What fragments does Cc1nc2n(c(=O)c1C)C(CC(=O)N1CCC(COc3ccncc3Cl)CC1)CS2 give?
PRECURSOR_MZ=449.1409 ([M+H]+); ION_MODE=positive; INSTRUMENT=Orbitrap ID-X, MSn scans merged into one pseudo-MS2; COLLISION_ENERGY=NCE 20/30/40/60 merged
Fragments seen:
```
223.0535:100 "C10H11N2O2S+"
136.0755:47 "C8H10NO+"
195.0585:40 "C9H11N2OS+"
54.0338:24 "C3H4N+"
164.1069:15 "C10H14NO+"
55.0542:8 "C4H7+"
293.1052:7 "C15H18ClN2O2+"
162.0786:6
449.1405:5 "C21H26ClN4O3S+"
98.0058:5 "C4H4NS+"
82.0286:4 "C4H4NO+"
98.0963:4 "C6H12N+"
135.0678:4
140.0163:4 "C6H6NOS+"
108.0806:3 "C7H10N+"
181.0429:3 "C8H9N2OS+"
```
